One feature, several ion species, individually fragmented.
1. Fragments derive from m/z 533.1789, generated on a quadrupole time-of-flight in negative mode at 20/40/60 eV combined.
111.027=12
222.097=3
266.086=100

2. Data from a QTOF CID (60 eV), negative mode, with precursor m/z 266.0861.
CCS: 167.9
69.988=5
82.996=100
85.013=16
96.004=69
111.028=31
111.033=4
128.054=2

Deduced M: 267.0931 from 533.1789 as [2M-H]-; 267.0934 from 266.0861 as [M-H]-.
1. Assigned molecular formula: C13H17NO3S
2. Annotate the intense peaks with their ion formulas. from the [M-H]- precursor, 111.033 C5H5NO2-, 111.028 C6H7S-, 96.004 C5H4S-, 85.013 C4H5S-, 82.996 C4H3S-
3. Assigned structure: CCc1ccsc1C(=O)N1CCC(C(=O)O)CC1
